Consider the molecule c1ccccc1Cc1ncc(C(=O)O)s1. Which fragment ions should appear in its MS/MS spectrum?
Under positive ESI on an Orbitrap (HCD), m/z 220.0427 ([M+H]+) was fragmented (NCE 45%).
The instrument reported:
Large: [86.006	91.054	141.996]
Medium: [70.028	98.006	114.001	220.043]
